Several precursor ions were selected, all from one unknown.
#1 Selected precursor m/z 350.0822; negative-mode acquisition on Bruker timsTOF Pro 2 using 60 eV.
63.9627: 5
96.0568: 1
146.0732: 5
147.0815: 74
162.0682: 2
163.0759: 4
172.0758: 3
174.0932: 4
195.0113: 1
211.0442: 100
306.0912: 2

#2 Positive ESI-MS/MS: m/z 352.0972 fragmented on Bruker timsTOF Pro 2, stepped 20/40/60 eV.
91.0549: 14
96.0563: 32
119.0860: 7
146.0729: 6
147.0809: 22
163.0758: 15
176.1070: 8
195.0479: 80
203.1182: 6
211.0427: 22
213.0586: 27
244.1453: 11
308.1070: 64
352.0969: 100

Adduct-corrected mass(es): 351.0895 from 350.0822 as [M-H]-, 351.0899 from 352.0972 as [M+H]+.
Q: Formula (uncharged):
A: C15H17N3O5S
Q: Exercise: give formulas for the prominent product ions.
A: from the [M-H]- precursor, 211.0442 C10H11O3S-; 147.0815 C10H11O-; 63.9627 O2S-
Q: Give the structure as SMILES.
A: Cn1ncc(NS(=O)(=O)c2ccc3c(c2)CC(C)(C)O3)c1C(=O)O
